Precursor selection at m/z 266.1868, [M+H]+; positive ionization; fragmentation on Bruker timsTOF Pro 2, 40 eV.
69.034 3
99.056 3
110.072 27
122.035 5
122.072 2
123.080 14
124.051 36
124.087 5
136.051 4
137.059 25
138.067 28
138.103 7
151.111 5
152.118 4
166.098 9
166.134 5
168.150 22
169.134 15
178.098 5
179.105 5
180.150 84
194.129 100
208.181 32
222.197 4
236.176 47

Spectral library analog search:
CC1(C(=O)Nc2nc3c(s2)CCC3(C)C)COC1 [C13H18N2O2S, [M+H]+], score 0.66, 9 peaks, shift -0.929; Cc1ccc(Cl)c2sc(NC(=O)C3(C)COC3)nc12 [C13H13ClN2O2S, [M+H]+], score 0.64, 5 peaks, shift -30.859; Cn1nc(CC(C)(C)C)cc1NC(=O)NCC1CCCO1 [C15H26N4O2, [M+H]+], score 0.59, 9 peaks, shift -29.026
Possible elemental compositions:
C7H23N9S (-0.7 ppm), C14H23N3O2 (+1.9 ppm), C12H28NO3P (-4.4 ppm), C9H24ClN7 (+5.1 ppm), C7H20FN9O (+7.7 ppm); 7 CHNOPSFCl formulas within 10 ppm
Molecular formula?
C14H23N3O2
Product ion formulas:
236.176 C13H22N3O+; 194.129 C10H16N3O+; 180.150 C10H18N3+
Proposed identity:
N-[3-(2,2-dimethylpropyl)-1-methyl-1H-pyrazol-5-yl]-3-methyloxetane-3-carboxamide
SMILES:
Cn1nc(CC(C)(C)C)cc1NC(=O)C1(C)COC1
